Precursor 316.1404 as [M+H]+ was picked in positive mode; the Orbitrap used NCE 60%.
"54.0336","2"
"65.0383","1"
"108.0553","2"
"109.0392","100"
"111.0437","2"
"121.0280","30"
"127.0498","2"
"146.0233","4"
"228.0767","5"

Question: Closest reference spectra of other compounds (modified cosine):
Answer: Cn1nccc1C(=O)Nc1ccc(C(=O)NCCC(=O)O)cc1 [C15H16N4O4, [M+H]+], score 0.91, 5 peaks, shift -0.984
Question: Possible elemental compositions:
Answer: C15H17N5O3 (-0.1 ppm), C12H26FNO3S2 (-2.2 ppm), C11H21F3N3O2P (+2.5 ppm), C10H26ClN5S2 (+4.2 ppm); 18 CHNOPSFCl formulas within 5 ppm
Question: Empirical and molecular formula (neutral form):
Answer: C15H17N5O3
Question: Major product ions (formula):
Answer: 228.0767 C12H10N3O2+; 146.0233 C8H4NO2+; 109.0392 C5H5N2O+
Question: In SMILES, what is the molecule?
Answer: N(CCC(N)=O)C(=O)c1ccc(NC(=O)c2ccnn2C)cc1
